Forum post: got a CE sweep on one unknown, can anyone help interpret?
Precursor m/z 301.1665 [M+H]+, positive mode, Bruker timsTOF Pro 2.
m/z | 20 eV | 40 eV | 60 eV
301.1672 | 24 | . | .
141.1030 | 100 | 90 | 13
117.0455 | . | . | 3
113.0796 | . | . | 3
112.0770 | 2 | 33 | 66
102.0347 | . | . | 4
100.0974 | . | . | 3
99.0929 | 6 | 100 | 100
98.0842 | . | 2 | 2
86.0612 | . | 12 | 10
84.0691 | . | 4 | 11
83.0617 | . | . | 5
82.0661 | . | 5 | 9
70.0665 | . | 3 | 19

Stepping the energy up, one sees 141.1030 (C7H13N2O+) lose its lead to 99.0929 (C5H11N2+).
{"fragments": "141.1030 C7H13N2O+, 112.0770 C6H10NO+, 99.0929 C5H11N2+, 86.0612 C4H8NO+, 84.0691 C4H8N2+, 70.0665 C4H8N+", "formula": "C16H20N4O2", "smiles": "CC(=O)N1CCN(CCC(=O)Nc2ccc(C#N)cc2)CC1"}
